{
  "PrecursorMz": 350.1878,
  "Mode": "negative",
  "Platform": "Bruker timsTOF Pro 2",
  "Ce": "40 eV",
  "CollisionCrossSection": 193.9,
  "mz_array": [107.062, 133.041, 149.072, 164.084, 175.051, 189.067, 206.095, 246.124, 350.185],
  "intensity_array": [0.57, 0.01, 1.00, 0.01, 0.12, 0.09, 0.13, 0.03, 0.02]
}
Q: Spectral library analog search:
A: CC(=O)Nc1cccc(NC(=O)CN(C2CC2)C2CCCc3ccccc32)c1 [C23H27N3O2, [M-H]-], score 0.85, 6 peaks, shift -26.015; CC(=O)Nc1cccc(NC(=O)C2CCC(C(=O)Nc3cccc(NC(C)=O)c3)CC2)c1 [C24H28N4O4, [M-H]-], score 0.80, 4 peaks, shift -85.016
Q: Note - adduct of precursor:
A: [M-H]-
Q: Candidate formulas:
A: C13H27ClFN7O (+0.3 ppm), C14H25N9S (-0.8 ppm), C21H25N3O2 (+1.1 ppm), C17H31ClFNO3 (-7.3 ppm), C18H29N3O2S (-8.5 ppm); 32 CHNOPSFCl formulas within 10 ppm
Q: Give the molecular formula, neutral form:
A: C21H25N3O2
Q: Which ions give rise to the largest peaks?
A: 246.124 C13H16N3O2-; 206.095 C10H12N3O2-; 189.067 C10H9N2O2-; 175.051 C9H7N2O2-; 149.072 C8H9N2O-; 107.062 C6H7N2-
Q: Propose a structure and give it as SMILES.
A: c12ccccc1CN(CC(=O)Nc1cccc(NC(C)=O)c1)C(CC)C2
